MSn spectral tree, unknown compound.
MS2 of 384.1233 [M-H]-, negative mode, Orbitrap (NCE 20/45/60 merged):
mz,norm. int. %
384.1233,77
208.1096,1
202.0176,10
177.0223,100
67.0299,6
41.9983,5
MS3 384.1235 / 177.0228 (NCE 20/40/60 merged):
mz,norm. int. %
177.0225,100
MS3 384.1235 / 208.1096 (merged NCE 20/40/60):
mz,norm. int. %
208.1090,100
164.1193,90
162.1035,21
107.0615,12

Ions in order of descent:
C19H19ClN5O2-, minus C10H13N3O2 gives C9H6ClN2-
C19H19ClN5O2-, minus C9H5ClN2 gives C10H14N3O2-
formula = C19H20ClN5O2
smiles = O=C(NC1CC(Cn2ccnc2)CC1O)c1cn[nH]c1-c1ccc(Cl)cc1
